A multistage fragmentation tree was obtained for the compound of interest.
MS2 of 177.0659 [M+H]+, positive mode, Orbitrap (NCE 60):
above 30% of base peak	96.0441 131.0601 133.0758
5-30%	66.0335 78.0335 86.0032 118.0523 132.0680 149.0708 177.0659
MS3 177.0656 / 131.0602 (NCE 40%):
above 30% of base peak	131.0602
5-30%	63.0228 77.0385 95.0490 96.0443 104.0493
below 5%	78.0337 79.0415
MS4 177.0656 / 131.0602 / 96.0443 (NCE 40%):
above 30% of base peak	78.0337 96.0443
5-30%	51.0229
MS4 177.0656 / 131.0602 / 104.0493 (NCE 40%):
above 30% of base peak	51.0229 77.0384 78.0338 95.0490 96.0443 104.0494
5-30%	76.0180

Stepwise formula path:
C9H9N2O2+, minus CH2O2 gives C8H7N2+, minus CHN gives C7H6N+
{"formula": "C9H8N2O2", "smiles": "Cc1cnc2cc(C(=O)O)ccn12", "name": "3-METHYLIMIDAZO[1,2-A]PYRIDINE-7-CARBOXYLIC ACID"}
